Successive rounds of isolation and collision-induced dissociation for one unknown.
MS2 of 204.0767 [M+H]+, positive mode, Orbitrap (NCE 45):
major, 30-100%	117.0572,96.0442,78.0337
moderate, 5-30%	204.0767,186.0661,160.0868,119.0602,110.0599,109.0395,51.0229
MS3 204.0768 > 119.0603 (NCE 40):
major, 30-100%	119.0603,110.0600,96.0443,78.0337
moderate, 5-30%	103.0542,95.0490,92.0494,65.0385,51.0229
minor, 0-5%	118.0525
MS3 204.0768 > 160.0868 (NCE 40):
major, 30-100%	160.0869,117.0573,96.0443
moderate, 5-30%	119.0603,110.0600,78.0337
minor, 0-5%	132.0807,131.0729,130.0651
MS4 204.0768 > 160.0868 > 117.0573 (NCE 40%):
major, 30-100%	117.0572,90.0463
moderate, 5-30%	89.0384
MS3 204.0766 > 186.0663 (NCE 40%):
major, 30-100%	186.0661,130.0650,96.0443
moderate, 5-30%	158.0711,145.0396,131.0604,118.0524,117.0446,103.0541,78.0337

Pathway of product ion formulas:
C10H10N3O2+ -(CO2)-> C9H10N3+ -(CH3N2)-> C8H7N+
C10H10N3O2+ -(H2O)-> C10H8N3O+
Question: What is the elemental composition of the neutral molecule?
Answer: C10H9N3O2
Question: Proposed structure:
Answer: Cc1c(C(=O)O)cnn1-c1ccccn1
